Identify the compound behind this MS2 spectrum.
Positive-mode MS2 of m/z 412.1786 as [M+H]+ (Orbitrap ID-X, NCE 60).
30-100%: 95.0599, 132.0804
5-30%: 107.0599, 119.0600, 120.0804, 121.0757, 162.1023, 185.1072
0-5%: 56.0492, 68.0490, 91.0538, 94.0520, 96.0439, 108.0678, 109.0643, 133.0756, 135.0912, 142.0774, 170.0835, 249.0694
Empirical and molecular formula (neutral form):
C21H25N5O2S
Predicted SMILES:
Cc1ccc(-n2nc(C)c(S(=O)(=O)N3CCN(c4ccccn4)CC3)c2C)cc1
Identify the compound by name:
1-{[3,5-DIMETHYL-1-(4-METHYLPHENYL)-1H-PYRAZOL-4-YL]SULFONYL}-4-(PYRIDIN-2-YL)PIPERAZINE
